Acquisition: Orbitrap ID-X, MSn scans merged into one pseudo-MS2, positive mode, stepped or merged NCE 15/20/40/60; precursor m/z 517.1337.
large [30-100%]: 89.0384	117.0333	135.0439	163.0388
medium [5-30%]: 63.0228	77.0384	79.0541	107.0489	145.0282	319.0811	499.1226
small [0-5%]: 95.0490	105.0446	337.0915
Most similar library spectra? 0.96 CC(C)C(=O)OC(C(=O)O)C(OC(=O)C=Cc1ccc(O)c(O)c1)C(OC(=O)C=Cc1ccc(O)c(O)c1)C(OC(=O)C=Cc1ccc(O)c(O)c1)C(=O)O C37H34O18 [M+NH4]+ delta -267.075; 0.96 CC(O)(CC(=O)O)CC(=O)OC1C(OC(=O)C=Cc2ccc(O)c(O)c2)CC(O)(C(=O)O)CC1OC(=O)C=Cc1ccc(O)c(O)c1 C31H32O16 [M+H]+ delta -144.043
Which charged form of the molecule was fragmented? [M+H]+
Monoisotopic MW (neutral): 516.1268
Which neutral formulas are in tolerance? C25H24O12 (-0.7 ppm), C17H33ClF3N2O4PS2 (+0.8 ppm), C14H26ClFN10O4S2 (+2.3 ppm), C20H23F6N2O5P (+3.0 ppm), C18H30Cl2F4N2O4S (+4.8 ppm); 287 CHNOPSFCl formulas within 5 ppm
Formula: C25H24O12
PRECURSOR_FORMULA: C25H25O12+
Formula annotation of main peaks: 163.0388 C9H7O3+; 117.0333 C8H5O+; 89.0384 C7H5+
Proposed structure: O=C(C=Cc1ccc(O)c(O)c1)OC1CC(O)(C(=O)O)CC(OC(=O)C=Cc2ccc(O)c(O)c2)C1O
Name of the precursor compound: Dicaffeoylquinic acid
Taxonomic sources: Ipomoea batatas, Solidago canadensis, among others
